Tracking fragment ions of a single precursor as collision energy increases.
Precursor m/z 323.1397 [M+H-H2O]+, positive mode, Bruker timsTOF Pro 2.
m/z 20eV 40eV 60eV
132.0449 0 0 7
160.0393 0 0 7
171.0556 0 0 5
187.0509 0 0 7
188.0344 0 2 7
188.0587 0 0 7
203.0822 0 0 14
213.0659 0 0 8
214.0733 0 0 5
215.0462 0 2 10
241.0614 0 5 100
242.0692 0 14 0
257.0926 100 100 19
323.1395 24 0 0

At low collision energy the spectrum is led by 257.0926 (C14H13N2O3+); at high energy, 241.0614 (C13H9N2O3+) takes over.
fragments	257.0926 C14H13N2O3+, 242.0692 C13H10N2O3+, 241.0614 C13H9N2O3+, 215.0462 C11H7N2O3+, 203.0822 C11H11N2O2+
formula	C19H20N2O4
smiles	CC(C)c1nc2cc(NC(=O)C3C4C=CC(C4)C3C(=O)O)ccc2o1
